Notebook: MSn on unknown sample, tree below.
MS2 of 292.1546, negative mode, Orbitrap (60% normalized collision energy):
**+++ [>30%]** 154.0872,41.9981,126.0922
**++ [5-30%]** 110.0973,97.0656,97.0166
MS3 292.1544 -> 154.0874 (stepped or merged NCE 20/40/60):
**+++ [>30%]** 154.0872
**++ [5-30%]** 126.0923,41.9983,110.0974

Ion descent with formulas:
C16H22NO4- -(C8H10O2)-> C8H12NO2-
ADDUCT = [M-H]-
FORMULA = C16H23NO4
NAME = Defensamide
SMILES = CCCCCC(=O)NC(Cc1ccc(O)cc1)C(=O)OC
